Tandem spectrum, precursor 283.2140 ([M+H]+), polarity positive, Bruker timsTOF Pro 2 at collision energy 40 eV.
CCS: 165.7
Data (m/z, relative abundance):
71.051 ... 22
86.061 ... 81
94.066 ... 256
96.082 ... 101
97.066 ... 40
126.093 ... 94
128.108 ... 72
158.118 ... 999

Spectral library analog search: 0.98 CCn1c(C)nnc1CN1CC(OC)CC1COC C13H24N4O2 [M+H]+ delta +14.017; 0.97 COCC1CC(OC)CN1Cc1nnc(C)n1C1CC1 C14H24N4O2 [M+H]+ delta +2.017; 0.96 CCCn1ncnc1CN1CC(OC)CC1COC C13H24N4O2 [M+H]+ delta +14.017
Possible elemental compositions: C11H27FN4O3 (0.0 ppm), C14H26N4O2 (+4.1 ppm), C9H27ClN8 (+7.1 ppm), C9H24F2N8 (-8.8 ppm)
Formula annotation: C14H26N4O2
Assigned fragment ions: 158.118 C8H16NO2+, 126.093 C7H12NO+, 96.082 C6H10N+, 94.066 C6H8N+, 86.061 C4H8NO+
Compound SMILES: CCCn1c(C)nnc1CN1CC(OC)CC1COC
